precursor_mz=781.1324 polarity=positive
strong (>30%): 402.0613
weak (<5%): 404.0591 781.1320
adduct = [2M+Na]+
neutral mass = 379.0712
formula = C18H18FNO3S2
instrument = Bruker timsTOF Pro 2
collision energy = 20 eV
ccs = 263.5
